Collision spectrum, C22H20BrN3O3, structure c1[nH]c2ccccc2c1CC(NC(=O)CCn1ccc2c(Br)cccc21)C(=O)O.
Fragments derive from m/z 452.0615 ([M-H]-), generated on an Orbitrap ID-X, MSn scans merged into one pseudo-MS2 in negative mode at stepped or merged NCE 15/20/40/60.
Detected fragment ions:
# dominant (over 30%)
70.0295 78.9184 128.0348 193.9601 213.1022 257.0917
# intermediate (5 to 30%)
41.9982 84.0451 110.0244 116.0501 130.0657 195.0919
